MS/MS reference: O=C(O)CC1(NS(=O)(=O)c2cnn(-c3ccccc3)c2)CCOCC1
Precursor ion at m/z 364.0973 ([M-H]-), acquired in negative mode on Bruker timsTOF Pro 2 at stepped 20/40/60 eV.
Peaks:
77.965 17
92.051 5
141.045 4
143.061 49
147.056 2
222.034 100
364.097 63
Collision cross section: 179.3
